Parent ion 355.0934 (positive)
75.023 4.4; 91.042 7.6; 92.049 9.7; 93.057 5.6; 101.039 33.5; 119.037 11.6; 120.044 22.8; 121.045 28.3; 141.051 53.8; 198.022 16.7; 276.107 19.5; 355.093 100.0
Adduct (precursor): [M+H]+
Mass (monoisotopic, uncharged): 354.0850
Suggest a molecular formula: C16H16F2N2O3S
Please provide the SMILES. CS(=O)(=O)Nc1cccc(C(=O)NCCc2c(F)cccc2F)c1
Instrument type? Bruker timsTOF Pro 2
Which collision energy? 20/40/60 eV combined
CCS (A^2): 179.1
